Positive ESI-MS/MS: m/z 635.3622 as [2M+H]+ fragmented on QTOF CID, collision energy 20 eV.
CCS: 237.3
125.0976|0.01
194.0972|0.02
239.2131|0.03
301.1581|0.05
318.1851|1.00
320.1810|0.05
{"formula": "C14H27N3O3S", "precursor_ion": "C28H55N6O6S2+", "smiles": "CC1(C)C(C(=O)N2CCCC(CNS(N)(=O)=O)C2)C1(C)C"}
